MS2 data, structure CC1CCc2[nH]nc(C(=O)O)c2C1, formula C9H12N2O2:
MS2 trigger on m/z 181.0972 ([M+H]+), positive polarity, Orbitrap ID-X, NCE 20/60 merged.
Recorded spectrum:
ABUNDANT at m/z 181.0971 [C9H13N2O2+].
LESS ABUNDANT at m/z 66.0337, 79.0290 [C4H3N2+], 121.0396 [C6H5N2O+], 163.0865 [C9H11N2O+].
LOW ABUNDANCE at m/z 67.0541 [C5H7+], 79.0541, 80.0493, 81.0698, 91.0541, 93.0572 [C6H7N+], 94.0650.
